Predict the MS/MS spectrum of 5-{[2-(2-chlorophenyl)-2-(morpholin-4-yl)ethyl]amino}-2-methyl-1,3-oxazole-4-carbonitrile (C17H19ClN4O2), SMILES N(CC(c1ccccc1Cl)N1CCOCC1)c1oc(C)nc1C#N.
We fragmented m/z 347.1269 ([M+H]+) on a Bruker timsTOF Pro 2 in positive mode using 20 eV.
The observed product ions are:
{88.076, 66%}, {107.024, 3%}, {154.042, 3%}, {155.060, 6%}, {176.026, 26%}, {219.032, 58%}, {224.084, 13%}, {233.048, 2%}, {242.049, 3%}, {260.059, 47%}, {267.090, 6%}, {347.127, 100%}
